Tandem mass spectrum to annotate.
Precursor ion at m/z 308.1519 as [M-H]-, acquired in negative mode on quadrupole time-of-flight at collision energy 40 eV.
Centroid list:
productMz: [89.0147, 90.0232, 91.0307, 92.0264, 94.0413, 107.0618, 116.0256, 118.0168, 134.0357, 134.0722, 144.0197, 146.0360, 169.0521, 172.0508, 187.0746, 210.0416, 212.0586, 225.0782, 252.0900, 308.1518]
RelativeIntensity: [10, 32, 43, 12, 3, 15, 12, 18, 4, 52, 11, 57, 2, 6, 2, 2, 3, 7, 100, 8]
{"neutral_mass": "309.1590", "precursor_ion": "C17H18N5O-", "fragments": "252.0900 C13H10N5O-, 146.0360 C7H4N3O-, 134.0722 C7H8N3-, 91.0307 C5H3N2-, 90.0232 C5H2N2-", "formula": "C17H19N5O", "rdbe": "11", "groups": "amide; nitrile; imidazole", "smiles": "CC1(C)CN(C(=O)c2ccc(C#N)[nH]2)C1c1nccn1C1CC1"}
